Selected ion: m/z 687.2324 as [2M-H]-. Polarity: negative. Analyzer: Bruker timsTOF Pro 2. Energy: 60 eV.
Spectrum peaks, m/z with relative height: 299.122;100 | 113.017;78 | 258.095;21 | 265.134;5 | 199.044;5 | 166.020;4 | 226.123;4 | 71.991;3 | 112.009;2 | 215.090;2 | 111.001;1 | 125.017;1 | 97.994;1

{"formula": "C18H20N2O3S", "fragments": "299.122 C17H19N2OS-, 113.017 C4H5N2S-", "smiles": "CC(C)c1ccc(C2CC2C(=O)NCc2nc(C(=O)O)cs2)cc1"}
